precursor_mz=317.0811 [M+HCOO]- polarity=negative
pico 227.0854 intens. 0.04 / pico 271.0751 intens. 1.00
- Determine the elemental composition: C11H16N2O4S
- Proposed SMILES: Cn1ccc(S(=O)(=O)N2CCC(C(=O)O)CC2)c1
- Instrument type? Orbitrap ID-X
- CE: NCE 20
